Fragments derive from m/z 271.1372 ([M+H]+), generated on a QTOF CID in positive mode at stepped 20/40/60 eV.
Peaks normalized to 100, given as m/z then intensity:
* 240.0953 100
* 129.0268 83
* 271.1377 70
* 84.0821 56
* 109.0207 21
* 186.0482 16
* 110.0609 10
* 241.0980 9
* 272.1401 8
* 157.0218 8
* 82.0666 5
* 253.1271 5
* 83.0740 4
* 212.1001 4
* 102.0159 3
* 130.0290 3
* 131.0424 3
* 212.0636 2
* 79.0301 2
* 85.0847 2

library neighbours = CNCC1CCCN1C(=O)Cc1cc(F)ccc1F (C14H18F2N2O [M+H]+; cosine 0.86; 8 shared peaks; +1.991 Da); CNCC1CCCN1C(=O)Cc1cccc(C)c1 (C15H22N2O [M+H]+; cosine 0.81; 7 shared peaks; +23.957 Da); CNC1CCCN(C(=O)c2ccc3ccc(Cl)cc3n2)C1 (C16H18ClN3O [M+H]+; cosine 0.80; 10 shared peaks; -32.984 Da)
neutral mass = 270.1292
candidate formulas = C12H16F2N4O (+2.6 ppm), C11H21ClF2N2O (-4.2 ppm), C10H22O8 (-5.7 ppm), C8H23N4O2PS (+7.4 ppm), C7H19FN6O2S (+9.3 ppm); 18 CHNOPSFCl formulas within 10 ppm
formula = C12H16F2N4O
fragments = 240.0953 C11H12F2N3O+, 129.0268 C5H3F2N2+, 84.0821 C5H10N+
smiles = CNC1CCCN(C(=O)c2cc(C(F)F)ncn2)C1
